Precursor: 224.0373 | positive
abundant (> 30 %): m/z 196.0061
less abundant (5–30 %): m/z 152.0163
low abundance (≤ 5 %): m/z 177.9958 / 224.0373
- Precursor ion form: [M+H]+
- Monoisotopic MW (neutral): 223.0303
- what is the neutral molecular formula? C10H9NO3S
- Neutral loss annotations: C2H4 (ethylene) to 196.0061
- 2D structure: OC(=O)c1cc2c(OCC)ccnc2s1
- Proper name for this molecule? 4-Ethoxythieno[2,3-b]pyridine-2-carboxylic acid
- Instrument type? Orbitrap ID-X
- Collision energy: NCE 30%
